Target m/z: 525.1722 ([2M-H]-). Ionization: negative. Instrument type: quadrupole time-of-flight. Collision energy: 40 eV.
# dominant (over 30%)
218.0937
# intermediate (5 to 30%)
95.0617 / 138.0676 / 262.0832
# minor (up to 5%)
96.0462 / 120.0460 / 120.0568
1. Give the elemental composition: C12H13N3O4
2. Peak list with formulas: 262.0832 C12H12N3O4-, 218.0937 C11H12N3O2-, 138.0676 C6H8N3O-, 120.0568 C6H6N3-, 95.0617 C5H7N2-
3. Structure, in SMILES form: CCc1cc(C(=O)NCc2ccc(C(=O)O)o2)n[nH]1
